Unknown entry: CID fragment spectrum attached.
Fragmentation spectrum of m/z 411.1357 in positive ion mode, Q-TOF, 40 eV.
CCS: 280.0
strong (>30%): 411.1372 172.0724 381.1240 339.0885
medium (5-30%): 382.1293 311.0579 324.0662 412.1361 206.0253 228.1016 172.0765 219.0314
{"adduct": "[M+Na]+", "formula": "C20H24N2O4S", "smiles": "CCC(NC(=O)c1cc2c(s1)CCOC2)c1ccccc1OCC(=O)NC"}
